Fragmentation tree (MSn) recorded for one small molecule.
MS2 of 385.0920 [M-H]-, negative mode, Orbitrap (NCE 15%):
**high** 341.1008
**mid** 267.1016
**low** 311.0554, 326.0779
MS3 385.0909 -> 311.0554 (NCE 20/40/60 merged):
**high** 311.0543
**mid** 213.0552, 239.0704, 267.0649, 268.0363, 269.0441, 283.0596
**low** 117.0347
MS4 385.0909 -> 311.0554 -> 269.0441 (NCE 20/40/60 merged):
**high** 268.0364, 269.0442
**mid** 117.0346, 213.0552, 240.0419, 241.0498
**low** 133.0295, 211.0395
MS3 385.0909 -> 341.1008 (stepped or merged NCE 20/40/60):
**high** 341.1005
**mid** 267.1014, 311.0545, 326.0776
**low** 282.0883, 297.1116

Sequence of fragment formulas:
C20H17O8- -(C3H6O2)-> C17H11O6- -(C2H2O)-> C15H9O5-
C20H17O8- -(CO2)-> C19H17O6-
{"formula": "C20H18O8", "smiles": "COc1c(C2=CC(=O)CC(OC)C(=O)O2)cc(O)c(-c2ccc(O)cc2)c1O"}
